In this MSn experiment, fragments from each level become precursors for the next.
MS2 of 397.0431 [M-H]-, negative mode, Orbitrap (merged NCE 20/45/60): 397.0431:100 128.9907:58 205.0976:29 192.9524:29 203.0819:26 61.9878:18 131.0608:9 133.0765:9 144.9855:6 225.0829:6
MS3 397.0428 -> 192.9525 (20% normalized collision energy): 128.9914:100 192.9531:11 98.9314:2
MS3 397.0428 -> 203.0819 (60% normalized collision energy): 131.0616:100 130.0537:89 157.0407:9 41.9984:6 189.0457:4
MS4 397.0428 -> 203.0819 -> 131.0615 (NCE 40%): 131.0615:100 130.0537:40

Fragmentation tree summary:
C17H15ClFN2O4S- -(C6H4ClFO2S)-> C11H11N2O2- -(C3H4O2)-> C8H7N2-
Question: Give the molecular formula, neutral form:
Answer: C17H16ClFN2O4S
Question: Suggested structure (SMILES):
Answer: COCC(=O)N1CCc2c(NS(=O)(=O)c3cc(F)ccc3Cl)cccc21
